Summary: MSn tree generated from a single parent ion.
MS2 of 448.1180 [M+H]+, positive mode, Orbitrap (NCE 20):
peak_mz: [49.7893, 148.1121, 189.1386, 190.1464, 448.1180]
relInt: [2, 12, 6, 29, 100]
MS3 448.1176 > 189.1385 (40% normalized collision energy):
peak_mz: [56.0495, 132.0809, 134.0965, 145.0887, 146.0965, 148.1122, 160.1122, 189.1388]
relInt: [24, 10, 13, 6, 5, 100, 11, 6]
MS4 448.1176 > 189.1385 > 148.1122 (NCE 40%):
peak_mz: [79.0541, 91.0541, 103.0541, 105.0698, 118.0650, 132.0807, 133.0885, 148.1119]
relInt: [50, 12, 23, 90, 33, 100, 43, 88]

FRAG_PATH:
C21H26N3O2S3+ -(C9H9NO2S3)-> C12H17N2+ -(C2H3N)-> C10H14N+
formula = C21H25N3O2S3
smiles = Cc1nc(-c2cc(S(=O)(=O)N3CCN(c4cccc(C)c4C)CC3)c(C)s2)cs1
name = 1-(2,3-DIMETHYLPHENYL)-4-{[2-METHYL-5-(2-METHYL-1,3-THIAZOL-4-YL)THIOPHEN-3-YL]SULFONYL}PIPERAZINE
